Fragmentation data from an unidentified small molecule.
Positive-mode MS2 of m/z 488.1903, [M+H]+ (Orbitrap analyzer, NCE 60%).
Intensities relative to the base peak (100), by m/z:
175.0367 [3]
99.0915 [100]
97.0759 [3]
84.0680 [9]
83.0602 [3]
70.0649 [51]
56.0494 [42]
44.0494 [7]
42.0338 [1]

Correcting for [M+H]+, the parent compound comes out at 488.1903 - 1.0073 = 487.1830 Da.
132 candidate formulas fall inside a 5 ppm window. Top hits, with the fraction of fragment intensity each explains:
C21H29Cl2F2N7 +0.1 ppm, 100%
C24H24F3N5O3 -0.2 ppm, 100%
C19H30N5O8P -0.4 ppm, 100%
C18H26FN7O8 +0.7 ppm, 100%
C16H35Cl2N9S2 -0.8 ppm, 100%
Equally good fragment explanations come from C24H24F3N5O3 and C21H29Cl2F2N7. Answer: C24H24F3N5O3, with -0.2 ppm error and RDBE 14.
My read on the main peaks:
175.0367 C8H6F3O+, loss of C16H19N5O2
99.0915 C5H11N2+, loss of C19H14F3N3O3
97.0759 C5H9N2+, loss of C19H16F3N3O3
84.0680 C4H8N2+, loss of C20H17F3N3O3
83.0602 C4H7N2+, loss of C20H18F3N3O3
70.0649 C4H8N+, loss of C20H17F3N4O3
56.0494 C3H6N+, loss of C21H19F3N4O3
44.0494 C2H6N+, loss of C22H19F3N4O3
The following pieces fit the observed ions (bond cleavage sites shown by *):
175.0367 *Cc1ccc(OC(F)(F)F)cc1
99.0915 *CN1CCNCC1
97.0759 *CN1CCNCC1
84.0680 *N1CCNCC1
We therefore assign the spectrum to Cc1cc(-c2nc(CN3CCNCC3)no2)cc2c1C(=O)N(Cc1ccc(OC(F)(F)F)cc1)C2, a compound of formula C24H24F3N5O3.
